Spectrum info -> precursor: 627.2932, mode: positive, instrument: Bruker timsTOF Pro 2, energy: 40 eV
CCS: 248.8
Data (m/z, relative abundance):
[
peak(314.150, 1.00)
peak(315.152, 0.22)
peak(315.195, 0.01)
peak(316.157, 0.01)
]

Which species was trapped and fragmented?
[2M+H]+
Elemental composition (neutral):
C17H19N3O3
